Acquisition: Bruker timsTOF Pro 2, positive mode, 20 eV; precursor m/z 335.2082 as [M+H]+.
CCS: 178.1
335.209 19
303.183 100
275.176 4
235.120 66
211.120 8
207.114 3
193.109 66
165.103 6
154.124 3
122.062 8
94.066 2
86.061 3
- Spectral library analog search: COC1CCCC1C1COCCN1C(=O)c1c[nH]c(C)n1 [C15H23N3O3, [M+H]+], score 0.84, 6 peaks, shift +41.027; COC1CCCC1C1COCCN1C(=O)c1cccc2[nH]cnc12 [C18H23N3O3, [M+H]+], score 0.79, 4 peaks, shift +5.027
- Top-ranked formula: C17H26N4O3
- Loss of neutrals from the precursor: CH4O (methanol) to 303.183
- Please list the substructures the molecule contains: amide, methoxy, morpholine
- Molecular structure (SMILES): [nH]1nnc2c1CCCC2C(=O)N1CCOCC1C1CCCC1OC
